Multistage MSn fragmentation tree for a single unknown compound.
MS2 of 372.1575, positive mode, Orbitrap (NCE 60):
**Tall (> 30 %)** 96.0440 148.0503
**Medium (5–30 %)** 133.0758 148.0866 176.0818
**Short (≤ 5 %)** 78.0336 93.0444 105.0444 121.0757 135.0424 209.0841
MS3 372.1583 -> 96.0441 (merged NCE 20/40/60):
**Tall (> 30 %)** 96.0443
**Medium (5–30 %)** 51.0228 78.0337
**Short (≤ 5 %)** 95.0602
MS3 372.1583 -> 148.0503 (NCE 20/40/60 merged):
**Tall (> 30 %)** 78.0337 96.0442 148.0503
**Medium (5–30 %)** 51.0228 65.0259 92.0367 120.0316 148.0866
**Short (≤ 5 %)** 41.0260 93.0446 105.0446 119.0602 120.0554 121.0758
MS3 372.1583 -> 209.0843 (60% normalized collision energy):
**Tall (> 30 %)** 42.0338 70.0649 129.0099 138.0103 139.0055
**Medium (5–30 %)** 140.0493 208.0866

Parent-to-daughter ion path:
C19H23ClN5O+ -(C12H17ClN2)-> C7H6N3O+
C19H23ClN5O+ -(C8H9N3O)-> C11H14ClN2+
ADDUCT: [M+H]+
FORMULA: C19H22ClN5O
NAME: trazodone
SMILES: O=c1n(CCCN2CCN(c3cccc(Cl)c3)CC2)nc2ccccn12
